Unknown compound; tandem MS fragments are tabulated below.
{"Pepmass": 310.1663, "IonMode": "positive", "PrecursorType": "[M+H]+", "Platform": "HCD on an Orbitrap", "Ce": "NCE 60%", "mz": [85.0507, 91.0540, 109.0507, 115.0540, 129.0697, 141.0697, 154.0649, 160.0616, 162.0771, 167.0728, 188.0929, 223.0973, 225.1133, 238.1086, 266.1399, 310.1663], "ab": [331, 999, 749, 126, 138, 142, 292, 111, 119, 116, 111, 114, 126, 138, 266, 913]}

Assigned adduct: [M+H]+. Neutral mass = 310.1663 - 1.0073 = 309.1590 Da.
Considering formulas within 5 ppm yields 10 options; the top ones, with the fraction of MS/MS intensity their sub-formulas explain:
C17H19N5O +0.2 ppm, 100%
C14H20FN5O2 -3.5 ppm, 83%
C12H19F4N5 +4.4 ppm, 70%
Fragment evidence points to C17H19N5O; deviation +0.2 ppm, 11 rings plus double bonds.
Fragment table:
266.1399 C15H16N5+, loss of C2H4O
238.1086 C13H12N5+, loss of C4H8O
225.1133 C13H13N4+, loss of C4H7NO
223.0973 C13H11N4+, loss of morpholine (C4H9NO)
188.0929 C9H10N5+, loss of C8H10O
162.0771 C7H8N5+, loss of C10H12O
160.0616 C7H6N5+, loss of C10H14O
91.0540 C7H7+, loss of C10H13N5O; benzyl/tropylium
Structural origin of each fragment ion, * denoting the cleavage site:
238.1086 *N(*)c1c(Cc2ccccc2)c(C)nc2ncnn12
225.1133 *c1c(Cc2ccccc2)c(C)nc2ncnn12
223.0973 *c1c(Cc2ccccc2)c(C)nc2ncnn12
91.0540 *Cc1ccccc1
The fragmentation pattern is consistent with Cc1nc2ncnn2c(N2CCOCC2)c1Cc1ccccc1, formula C17H19N5O.
